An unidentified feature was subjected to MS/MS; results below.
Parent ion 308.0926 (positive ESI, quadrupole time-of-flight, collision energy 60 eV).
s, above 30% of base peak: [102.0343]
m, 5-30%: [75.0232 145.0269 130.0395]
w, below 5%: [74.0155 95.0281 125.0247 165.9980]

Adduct [M+H]+ -> M = 308.0926 - 1.0073 = 307.0853 Da
Elemental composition C13H16F3NO2S (-0.2 ppm, RDBE 5), picked from 52 formulas within 10 ppm.
Explained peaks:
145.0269 C7H4F3+, loss of C6H13NO2S
75.0232 C6H3+, loss of C7H14F3NO2S
74.0155 C6H2+, loss of C7H15F3NO2S
Explained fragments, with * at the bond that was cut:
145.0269 *c1ccccc1C(F)(F)F
75.0232 *c1ccccc1*
74.0155 *c1ccccc1*
Match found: C13H16F3NO2S / O=S(=O)(NCC1CCCC1)c1ccccc1C(F)(F)F
